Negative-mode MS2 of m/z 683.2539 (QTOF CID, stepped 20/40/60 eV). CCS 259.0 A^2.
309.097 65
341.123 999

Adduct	[2M-H]-
Formula	C15H17F3N4O2
Fragments	341.123 C15H16F3N4O2-; 309.097 C14H12F3N4O-
Rdbe	8
Groups	amide, methoxy, benzene ring, trifluoromethyl
Smiles	c1(-c2n[nH]c(C)n2)cc(NC(=O)C(C)(C)OC)cc(C(F)(F)F)c1
